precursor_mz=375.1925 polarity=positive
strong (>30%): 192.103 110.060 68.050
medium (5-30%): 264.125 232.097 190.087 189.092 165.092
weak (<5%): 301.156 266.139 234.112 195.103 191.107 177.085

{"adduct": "[M+H]+", "neutral_mass": "374.1842", "candidate_formulas": "C12H28ClFN6O4 (+2.0 ppm), C20H26N2O5 (+2.8 ppm), C10H25ClF2N10O (-4.6 ppm), C13H29ClF2N6S (+5.7 ppm); 74 CHNOPSFCl formulas within 10 ppm", "formula": "C20H26N2O5", "precursor_ion": "C20H27N2O5+", "smiles": "COC(=O)CC1c2cc(OC)c(OC)cc2CCN1Cc1c(C)noc1C", "instrument": "Bruker timsTOF Pro 2", "collision_energy": "40 eV", "ccs": "189.6"}
